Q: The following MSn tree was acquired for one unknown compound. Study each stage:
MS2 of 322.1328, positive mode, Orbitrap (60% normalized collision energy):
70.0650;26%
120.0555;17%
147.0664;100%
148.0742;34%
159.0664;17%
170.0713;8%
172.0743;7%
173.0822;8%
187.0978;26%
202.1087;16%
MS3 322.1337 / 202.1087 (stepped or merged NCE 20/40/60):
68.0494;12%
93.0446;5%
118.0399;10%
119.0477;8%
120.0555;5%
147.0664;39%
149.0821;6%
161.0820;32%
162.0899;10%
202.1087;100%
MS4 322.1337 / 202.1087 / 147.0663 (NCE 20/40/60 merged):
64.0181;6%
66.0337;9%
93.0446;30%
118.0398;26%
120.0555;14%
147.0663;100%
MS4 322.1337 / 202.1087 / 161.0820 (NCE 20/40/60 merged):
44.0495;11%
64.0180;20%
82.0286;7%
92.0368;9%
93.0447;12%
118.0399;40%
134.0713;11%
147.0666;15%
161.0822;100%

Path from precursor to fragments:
C14H20N5O2S+, minus C4H8O2S gives C10H12N5+, minus C3H5N gives C7H7N4+
C14H20N5O2S+, minus C4H8O2S gives C10H12N5+, minus C2H3N gives C8H9N4+
- Selected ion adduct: [M+H]+
- Give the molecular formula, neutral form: C14H19N5O2S
- Annotated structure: CN(C1CCN(c2ncnc3[nH]ccc23)C1)S(=O)(=O)C1CC1
